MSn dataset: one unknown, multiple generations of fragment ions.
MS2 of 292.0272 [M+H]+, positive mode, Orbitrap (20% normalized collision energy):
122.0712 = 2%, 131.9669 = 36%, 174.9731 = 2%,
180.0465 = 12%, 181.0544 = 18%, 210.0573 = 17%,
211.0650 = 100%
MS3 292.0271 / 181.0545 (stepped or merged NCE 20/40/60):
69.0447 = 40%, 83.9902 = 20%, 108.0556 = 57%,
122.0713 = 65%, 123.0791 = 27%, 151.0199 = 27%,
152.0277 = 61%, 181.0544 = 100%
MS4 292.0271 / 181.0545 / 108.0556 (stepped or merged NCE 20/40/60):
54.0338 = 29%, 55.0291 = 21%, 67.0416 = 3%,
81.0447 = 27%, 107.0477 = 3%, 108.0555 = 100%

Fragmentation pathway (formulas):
C8H11ClN5O3S+, minus CH2ClNO3 gives C7H9N4S+, minus C2H3NS gives C5H6N3+
formula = C8H10ClN5O3S
smiles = CN1COCN(Cc2cnc(Cl)s2)C1=N[N+](=O)[O-]
name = Thiamethoxam
